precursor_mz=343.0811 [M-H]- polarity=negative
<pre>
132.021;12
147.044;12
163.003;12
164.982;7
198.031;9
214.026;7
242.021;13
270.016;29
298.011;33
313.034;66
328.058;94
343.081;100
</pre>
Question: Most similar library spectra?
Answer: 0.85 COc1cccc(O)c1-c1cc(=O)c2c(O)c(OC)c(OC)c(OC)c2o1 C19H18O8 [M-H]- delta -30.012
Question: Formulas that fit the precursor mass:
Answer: C15H8N10O (+0.4 ppm), C11H18F6O3S (+0.8 ppm), C18H16O7 (-3.6 ppm); 54 CHNOPSFCl formulas within 5 ppm
Question: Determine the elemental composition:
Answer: C18H16O7
Question: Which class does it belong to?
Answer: O-methylated flavonoids
Question: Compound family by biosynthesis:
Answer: Shikimates and Phenylpropanoids; Flavonoids
Question: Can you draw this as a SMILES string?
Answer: c1(O)c(OC)c(O)cc2oc(-c3ccc(OC)c(OC)c3)cc(=O)c12
Question: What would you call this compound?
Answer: Eupatilin
Question: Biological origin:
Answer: Chrysanthemum indicum, Artemisia argyi, among others
Question: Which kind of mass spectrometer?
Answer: Orbitrap ID-X
Question: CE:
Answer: merged NCE 20/30/60
